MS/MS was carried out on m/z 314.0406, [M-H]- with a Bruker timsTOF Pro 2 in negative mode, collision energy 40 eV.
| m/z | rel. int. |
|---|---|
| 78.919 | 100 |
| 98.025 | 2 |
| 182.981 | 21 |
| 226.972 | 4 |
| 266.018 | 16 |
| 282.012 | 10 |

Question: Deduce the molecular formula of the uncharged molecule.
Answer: C13H18BrNO3
Question: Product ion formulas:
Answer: 266.018 C12H13BrNO-; 182.981 C8H8Br-; 78.919 Br-
Question: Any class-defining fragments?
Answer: 78.919 = bromide
Question: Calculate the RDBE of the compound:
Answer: 5
Question: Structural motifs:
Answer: amide, alcohol, benzene ring, aryl bromide
Question: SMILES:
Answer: Cc1cc(C(=O)NC(C)(CO)CO)c(C)cc1Br
